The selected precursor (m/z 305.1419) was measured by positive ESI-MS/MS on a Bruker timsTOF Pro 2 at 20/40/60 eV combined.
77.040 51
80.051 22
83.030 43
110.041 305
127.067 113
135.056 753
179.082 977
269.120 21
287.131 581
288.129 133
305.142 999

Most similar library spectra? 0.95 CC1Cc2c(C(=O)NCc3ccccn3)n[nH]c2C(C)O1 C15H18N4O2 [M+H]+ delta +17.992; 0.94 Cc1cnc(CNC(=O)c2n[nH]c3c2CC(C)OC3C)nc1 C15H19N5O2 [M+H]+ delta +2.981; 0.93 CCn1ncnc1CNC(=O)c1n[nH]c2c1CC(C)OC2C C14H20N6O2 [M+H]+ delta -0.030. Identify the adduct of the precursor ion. [M+H]+. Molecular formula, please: C15H17FN4O2. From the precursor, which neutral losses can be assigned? H2O (water) to 287.131. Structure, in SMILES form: CC1Cc2c(C(=O)NCc3ccc(F)cn3)n[nH]c2C(C)O1.
